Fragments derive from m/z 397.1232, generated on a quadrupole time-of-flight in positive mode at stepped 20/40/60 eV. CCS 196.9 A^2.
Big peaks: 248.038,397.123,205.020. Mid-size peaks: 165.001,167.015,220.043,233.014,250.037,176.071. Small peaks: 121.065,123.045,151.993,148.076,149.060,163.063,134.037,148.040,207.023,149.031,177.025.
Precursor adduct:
[M+H]+
Theoretical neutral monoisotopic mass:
396.1144
Which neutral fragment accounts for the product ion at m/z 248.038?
C9H11NO
Suggest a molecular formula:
C21H20N2O4S
Total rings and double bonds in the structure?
13
Identify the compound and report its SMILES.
COc1cccc(-c2nc(C(=O)N3CCc4ccc(O)cc4C3)cs2)c1OC
